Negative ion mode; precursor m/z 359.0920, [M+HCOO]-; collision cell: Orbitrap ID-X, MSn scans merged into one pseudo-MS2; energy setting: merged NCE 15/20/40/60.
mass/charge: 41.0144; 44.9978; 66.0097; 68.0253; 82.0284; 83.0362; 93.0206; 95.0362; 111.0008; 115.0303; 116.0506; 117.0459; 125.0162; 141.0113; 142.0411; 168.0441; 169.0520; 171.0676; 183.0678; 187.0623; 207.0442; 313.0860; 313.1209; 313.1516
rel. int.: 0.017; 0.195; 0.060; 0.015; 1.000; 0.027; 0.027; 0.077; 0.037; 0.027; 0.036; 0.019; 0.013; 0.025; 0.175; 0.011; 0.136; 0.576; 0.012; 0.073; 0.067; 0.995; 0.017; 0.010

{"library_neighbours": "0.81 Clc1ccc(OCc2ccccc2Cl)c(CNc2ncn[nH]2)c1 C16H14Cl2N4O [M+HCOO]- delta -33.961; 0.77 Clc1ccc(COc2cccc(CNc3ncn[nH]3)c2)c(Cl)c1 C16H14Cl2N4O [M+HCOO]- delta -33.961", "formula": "C16H15ClN4O", "fragments": "313.0860 C16H14ClN4O-, 171.0676 C9H7N4-, 82.0284 C2H2N4-", "rdbe": "11", "groups": "benzene ring; aryl chloride", "smiles": "Clc1cccc(COc2ccccc2CNc2ncn[nH]2)c1"}
